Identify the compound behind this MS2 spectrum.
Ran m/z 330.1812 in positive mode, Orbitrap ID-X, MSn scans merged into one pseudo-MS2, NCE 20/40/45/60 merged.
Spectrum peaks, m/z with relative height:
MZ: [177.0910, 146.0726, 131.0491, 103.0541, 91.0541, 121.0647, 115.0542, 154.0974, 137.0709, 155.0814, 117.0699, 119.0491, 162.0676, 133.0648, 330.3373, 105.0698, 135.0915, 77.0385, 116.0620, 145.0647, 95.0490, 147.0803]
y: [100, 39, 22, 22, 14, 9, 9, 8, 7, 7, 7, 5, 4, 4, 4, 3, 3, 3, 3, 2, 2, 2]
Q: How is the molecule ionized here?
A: [M+H]+
Q: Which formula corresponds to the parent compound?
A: C18H23N3O3
Q: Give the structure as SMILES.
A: COc1cc2c(cc1OC)C(NC(=O)c1cc(C(C)C)[nH]n1)CC2
